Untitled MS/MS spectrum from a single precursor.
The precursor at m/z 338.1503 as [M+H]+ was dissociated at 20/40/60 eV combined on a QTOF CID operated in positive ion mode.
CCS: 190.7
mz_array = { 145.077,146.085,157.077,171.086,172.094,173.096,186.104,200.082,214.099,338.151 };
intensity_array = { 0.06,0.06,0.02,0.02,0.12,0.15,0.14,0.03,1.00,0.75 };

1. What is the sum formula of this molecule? C19H19N3O3
2. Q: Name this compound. 2-(4-methoxyphenoxy)-N-[3-(1-methyl-1H-imidazol-2-yl)phenyl]acetamide
3. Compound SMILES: O(C)c1ccc(OCC(=O)Nc2cccc(-c3nccn3C)c2)cc1
